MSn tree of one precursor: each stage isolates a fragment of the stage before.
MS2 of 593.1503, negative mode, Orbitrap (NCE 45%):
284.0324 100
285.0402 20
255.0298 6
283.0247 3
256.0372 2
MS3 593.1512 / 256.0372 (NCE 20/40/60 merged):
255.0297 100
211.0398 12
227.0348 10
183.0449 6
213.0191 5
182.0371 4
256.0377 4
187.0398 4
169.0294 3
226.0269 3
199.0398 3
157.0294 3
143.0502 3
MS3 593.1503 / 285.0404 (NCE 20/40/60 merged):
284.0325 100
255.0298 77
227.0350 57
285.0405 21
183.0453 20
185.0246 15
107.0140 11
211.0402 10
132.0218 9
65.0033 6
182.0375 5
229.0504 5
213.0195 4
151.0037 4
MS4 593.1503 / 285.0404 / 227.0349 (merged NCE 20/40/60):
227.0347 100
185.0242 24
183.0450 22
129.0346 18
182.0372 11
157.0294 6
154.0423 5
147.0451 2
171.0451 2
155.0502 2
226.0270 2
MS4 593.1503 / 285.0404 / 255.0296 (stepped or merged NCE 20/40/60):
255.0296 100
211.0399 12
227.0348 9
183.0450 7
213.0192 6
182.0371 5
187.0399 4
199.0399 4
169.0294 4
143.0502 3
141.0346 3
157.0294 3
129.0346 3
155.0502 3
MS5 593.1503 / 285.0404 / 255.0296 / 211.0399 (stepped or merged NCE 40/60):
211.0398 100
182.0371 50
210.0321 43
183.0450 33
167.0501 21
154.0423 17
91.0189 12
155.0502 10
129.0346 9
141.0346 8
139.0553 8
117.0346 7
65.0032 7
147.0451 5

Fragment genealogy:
C27H29O15-, minus C13H21O10 gives C14H8O5-
C27H29O15-, minus C12H20O9 gives C15H9O6-, minus C2H2O2 gives C13H7O4-
C27H29O15-, minus C12H20O9 gives C15H9O6-, minus CH2O gives C14H7O5-, minus CO2 gives C13H7O3-
Which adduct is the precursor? [M-H]-
Candidate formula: C27H30O15
Chemical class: Flavonoids
Resolved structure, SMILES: CC1OC(Oc2c(-c3ccc(O)cc3)oc3cc(O)cc(O)c3c2=O)C(OC2OC(CO)C(O)C(O)C2O)C(O)C1O
State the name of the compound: Kaempferol-3-O-glucosyl(1-2)rhamnoside
Typical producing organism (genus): Ginkgo
